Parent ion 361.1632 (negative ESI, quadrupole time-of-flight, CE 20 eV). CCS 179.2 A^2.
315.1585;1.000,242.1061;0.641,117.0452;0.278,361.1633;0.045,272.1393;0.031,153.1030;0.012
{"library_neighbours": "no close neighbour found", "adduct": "[M+HCOO]-", "formula": "C15H20N6O2", "fragments": "315.1585 C15H19N6O2-; 242.1061 C12H12N5O-", "neutral_losses": "CH2O2 (formic acid from the adduct) to 315.1585", "smiles": "CNC(=O)CC1(O)CCCN(c2nnnn2-c2ccccc2)C1"}
